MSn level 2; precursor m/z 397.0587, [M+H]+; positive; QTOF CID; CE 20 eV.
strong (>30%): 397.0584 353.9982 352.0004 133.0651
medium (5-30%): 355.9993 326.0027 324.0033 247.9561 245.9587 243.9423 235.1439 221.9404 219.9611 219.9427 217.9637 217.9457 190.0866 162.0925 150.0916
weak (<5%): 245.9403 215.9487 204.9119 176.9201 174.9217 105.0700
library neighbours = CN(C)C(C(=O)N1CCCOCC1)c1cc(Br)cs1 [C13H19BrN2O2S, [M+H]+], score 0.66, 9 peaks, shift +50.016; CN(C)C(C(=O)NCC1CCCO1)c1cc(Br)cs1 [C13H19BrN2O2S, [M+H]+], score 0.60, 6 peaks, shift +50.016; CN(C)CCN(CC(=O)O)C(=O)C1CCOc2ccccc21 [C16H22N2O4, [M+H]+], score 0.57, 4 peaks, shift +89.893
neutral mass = 396.0507
formula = C17H21BrN2O2S
fragments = 352.0004 C15H15BrNO2S+; 245.9587 C8H9BrNOS+; 219.9427 C6H7BrNOS+; 217.9637 C7H9BrNS+; 190.0866 C11H12NO2+; 162.0925 C10H12NO+; 150.0916 C9H12NO+; 133.0651 C9H9O+
name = 2-(4-bromothiophen-2-yl)-2-(dimethylamino)-N-[2-(4-methylphenoxy)ethyl]acetamide
smiles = Cc1ccc(OCCNC(=O)C(c2cc(Br)cs2)N(C)C)cc1
